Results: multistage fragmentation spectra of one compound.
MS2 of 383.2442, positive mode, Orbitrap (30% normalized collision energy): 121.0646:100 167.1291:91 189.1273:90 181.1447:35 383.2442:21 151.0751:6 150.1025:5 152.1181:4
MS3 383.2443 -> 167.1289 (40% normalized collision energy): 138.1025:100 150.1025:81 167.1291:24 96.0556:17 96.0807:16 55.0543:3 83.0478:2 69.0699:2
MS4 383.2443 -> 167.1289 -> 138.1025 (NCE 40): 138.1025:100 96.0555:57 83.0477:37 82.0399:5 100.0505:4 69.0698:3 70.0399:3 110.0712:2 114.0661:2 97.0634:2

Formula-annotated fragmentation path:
C22H31N4O2+ -(C14H16O2)-> C8H15N4+ -(CH3N)-> C7H12N3+
Q: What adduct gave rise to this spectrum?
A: [M+H]+
Q: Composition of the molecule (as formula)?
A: C22H30N4O2
Q: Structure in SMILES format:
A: COc1ccccc1C1(C(=O)NCc2nnc3n2CCCCC3)CCCCC1
